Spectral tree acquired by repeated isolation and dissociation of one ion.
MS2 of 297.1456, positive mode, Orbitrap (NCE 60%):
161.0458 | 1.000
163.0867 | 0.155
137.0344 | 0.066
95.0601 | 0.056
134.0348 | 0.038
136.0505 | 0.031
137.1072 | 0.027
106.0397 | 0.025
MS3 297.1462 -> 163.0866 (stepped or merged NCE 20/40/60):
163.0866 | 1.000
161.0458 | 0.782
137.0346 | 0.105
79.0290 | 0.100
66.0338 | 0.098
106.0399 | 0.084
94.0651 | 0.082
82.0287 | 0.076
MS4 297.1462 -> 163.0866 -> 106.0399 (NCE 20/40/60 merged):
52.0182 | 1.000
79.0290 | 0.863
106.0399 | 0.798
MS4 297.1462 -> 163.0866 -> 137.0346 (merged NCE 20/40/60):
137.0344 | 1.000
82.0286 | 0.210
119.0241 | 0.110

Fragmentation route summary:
C15H17N6O+ -(C6H6N4)-> C9H11N2O+
What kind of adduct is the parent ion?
[M+H]+
Chemical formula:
C15H16N6O
Assigned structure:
Cn1nc2c(c1C(=O)Nc1ccc3ncnn3c1)CCCC2
